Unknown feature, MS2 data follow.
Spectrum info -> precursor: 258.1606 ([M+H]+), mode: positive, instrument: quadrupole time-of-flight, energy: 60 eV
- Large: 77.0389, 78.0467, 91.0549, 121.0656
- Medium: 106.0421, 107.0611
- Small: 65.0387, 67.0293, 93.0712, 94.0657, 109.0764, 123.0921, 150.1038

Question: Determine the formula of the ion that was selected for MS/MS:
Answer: C15H20N3O+
Question: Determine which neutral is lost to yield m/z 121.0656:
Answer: C7H11N3
Question: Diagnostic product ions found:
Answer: 121.0656 = methoxybenzyl; 91.0549 = benzyl/tropylium; 77.0389 = phenyl
Question: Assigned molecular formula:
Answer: C15H19N3O
Question: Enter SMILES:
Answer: COc1ccc(CN(C)c2nc(C)cc(C)n2)cc1
Question: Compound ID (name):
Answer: N-[(4-methoxyphenyl)methyl]-N,4,6-trimethylpyrimidin-2-amine
